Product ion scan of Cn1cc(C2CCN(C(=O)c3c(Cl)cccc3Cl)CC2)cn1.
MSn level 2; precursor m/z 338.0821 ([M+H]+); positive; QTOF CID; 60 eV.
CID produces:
strong (>30%): 144.9610 [C6H3Cl2+] 172.9560 [C7H3Cl2O+]
medium (5-30%): 108.9845 [C6H2Cl+]
Collision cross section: 176.9
